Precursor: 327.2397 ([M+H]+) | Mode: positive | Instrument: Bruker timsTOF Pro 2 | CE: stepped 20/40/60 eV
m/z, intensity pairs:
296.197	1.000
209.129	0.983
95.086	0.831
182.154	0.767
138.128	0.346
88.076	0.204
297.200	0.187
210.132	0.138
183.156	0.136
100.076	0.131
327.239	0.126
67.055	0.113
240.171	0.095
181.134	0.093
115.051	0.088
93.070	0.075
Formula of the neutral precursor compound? C16H30N4O3
Connectivity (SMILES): CNC(=O)NC(=O)C(C)NCC1(N2CCOCC2)CCCCC1
